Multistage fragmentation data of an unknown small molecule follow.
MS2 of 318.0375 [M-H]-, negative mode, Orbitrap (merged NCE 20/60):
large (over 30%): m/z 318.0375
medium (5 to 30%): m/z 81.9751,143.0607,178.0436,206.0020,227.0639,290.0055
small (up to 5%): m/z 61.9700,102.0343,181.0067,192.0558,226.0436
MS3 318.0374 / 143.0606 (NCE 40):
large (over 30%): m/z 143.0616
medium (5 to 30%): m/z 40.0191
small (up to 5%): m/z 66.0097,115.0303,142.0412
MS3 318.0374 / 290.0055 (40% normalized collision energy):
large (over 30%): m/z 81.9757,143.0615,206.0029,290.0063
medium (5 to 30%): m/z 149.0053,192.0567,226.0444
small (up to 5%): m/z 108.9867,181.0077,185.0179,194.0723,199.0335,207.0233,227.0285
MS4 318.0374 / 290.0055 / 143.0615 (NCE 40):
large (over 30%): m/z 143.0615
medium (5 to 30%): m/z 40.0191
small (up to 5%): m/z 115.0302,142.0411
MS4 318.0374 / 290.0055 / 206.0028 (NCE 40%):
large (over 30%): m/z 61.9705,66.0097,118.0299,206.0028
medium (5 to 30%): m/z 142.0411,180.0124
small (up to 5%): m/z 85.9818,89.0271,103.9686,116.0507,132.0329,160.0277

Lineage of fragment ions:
C14H12N3O2S2-, minus C2H4 gives C12H8N3O2S2-
1. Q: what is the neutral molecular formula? C14H13N3O2S2
2. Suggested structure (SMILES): O=S1(=O)N=C(Nc2nc3c(s2)CCCC3)c2ccccc21
